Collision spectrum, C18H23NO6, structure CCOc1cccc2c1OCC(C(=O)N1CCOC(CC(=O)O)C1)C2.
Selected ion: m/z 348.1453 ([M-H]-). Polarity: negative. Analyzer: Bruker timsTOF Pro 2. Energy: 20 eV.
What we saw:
strong (>30%): 144.0669 [C6H10NO3-] 304.1556 [C17H22NO4-] 348.1463 [C18H22NO6-]
medium (5-30%): 100.0767 [C5H10NO-] 177.0918 [C11H13O2-] 203.0716 [C12H11O3-] 221.0824 264.1240 [C14H18NO4-] 275.1153 [C15H17NO4-] 276.1240 [C15H18NO4-]
